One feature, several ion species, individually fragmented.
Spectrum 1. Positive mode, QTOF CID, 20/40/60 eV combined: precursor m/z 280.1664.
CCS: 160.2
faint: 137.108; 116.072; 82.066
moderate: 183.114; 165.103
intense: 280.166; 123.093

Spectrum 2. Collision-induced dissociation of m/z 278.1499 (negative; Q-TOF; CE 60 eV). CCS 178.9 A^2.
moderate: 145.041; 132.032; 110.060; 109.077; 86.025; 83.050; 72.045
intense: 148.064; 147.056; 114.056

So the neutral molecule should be 279.1591 from 280.1664 as [M+H]+, 279.1572 from 278.1499 as [M-H]-.
{"formula": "C14H21N3O3", "fragments": "from the [M-H]- precursor, 148.064 C8H8N2O-; 147.056 C8H7N2O-; 114.056 C5H8NO2-; 109.077 C6H9N2-; 72.045 C3H6NO-", "smiles": "Cc1nn(C)c(C)c1CCC(=O)N(CC(=O)O)C1CC1"}
